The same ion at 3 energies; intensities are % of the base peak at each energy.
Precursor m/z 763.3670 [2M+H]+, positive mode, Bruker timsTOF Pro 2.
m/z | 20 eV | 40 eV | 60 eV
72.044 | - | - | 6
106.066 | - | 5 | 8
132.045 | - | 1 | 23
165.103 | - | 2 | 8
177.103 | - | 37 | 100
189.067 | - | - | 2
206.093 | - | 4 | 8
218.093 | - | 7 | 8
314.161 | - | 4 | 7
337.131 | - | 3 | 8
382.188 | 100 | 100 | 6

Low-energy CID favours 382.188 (C20H24N5O3+), whereas high-energy CID favours 177.103 (C10H13N2O+).
FORMULA	C20H23N5O3
SMILES	c1(NC(=O)C2CC2)cc(C(=O)NCc2ccc(NC(=O)N(C)C)cc2)ccn1
